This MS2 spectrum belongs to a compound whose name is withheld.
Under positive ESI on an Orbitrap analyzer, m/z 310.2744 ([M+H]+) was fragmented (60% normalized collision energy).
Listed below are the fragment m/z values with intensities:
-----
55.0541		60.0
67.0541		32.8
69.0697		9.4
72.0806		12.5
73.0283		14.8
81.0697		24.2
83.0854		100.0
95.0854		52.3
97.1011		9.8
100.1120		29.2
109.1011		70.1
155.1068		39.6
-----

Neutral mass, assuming [M+H]+: 310.2744 - 1.0073 = 309.2671 Da.
Searching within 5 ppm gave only C19H35NO2 (+1.1 ppm, RDBE 3), so the assignment is unambiguous.
Proposed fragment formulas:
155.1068 C9H15O2+, loss of C10H21N
109.1011 C8H13+, loss of C11H23NO2
95.0854 C7H11+, loss of C12H25NO2
83.0854 C6H11+, loss of C13H25NO2
55.0541 C4H7+, loss of C15H29NO2
Compound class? Carboxylic acid derivatives
These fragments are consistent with dicyclomine, C19H35NO2 (CCN(CC)CCOC(=O)C1(C2CCCCC2)CCCCC1).
